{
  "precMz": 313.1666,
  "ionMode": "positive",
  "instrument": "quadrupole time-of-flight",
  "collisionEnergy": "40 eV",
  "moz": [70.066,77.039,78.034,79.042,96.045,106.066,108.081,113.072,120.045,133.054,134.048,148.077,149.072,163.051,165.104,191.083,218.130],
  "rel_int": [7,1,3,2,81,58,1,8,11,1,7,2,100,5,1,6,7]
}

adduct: [M+H]+
neutral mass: 312.1586
precursor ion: C17H21N4O2+
formula: C17H20N4O2
smiles: CC(NC(=O)N1CCC(Oc2cccnc2)C1)c1cccnc1
name: N-[1-(pyridin-3-yl)ethyl]-3-(pyridin-3-yloxy)pyrrolidine-1-carboxamide
